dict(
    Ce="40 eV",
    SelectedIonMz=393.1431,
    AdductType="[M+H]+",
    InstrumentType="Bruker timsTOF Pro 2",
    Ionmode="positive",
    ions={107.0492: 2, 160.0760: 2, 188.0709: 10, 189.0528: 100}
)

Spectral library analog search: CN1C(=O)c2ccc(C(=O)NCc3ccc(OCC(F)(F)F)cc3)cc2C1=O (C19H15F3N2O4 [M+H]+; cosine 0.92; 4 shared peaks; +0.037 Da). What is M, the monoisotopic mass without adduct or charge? 392.1348. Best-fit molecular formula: C20H19F3N2O3. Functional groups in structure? amide; lactam; benzene ring; trifluoromethyl. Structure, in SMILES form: O=C(NCc1ccc(OCC(F)(F)F)cc1)c1cccc(N2CCCC2=O)c1.
